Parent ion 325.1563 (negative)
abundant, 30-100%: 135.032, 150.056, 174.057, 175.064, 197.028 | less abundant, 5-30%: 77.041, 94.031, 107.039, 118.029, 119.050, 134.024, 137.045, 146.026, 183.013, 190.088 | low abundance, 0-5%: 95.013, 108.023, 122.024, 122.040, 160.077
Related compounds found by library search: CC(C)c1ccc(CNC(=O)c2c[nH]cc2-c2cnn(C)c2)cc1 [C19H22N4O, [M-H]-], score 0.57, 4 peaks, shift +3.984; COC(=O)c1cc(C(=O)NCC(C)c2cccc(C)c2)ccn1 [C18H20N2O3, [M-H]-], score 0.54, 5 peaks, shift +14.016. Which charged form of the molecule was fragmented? [M-H]-. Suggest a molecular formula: C19H22N2O3. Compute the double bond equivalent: 10. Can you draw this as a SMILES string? O(C)c1cc(OC)cc(N2CCC(NC(=O)c3ccccc3)C2)c1. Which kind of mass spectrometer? Bruker timsTOF Pro 2. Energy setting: 60 eV. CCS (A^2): 189.6.
